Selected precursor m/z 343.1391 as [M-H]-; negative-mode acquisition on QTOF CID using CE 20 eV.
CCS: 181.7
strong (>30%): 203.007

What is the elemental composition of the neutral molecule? C15H19F3N4O2. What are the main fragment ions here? 203.007 C7H2F3N2O2-. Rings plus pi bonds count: 7. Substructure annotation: tertiary amine, urea, pyridine, piperidine, trifluoromethyl. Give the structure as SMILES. CN1CCC2(CC1)CCN2C(=O)Nc1cc(C(F)(F)F)c[nH]c1=O.
